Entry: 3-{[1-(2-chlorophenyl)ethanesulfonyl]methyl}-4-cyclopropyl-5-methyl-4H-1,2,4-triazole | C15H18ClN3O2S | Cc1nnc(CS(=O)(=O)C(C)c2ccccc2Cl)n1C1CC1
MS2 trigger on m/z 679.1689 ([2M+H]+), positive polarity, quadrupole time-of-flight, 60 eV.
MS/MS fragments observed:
s (> 30 %) | 122.0716, 137.0950
m (5–30 %) | 136.0852, 139.0307, 202.0654
w (≤ 5 %) | 136.0888
Ion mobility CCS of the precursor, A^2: 246.3
